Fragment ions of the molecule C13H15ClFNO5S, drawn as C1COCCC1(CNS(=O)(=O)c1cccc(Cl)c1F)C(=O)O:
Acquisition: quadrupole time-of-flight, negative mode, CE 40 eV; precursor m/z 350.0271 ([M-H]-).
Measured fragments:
**major, above 30% of base peak** 187.958, 207.964
**moderate, 5-30%** 77.965, 144.002
CCS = 172.2
